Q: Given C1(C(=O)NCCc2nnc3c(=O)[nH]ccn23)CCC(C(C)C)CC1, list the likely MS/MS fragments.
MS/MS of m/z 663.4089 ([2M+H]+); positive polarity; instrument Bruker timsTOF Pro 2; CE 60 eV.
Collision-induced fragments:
[83.086, 2]|[151.062, 6]|[163.063, 30]|[180.089, 100]|[332.208, 6]
CCS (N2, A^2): 258.3
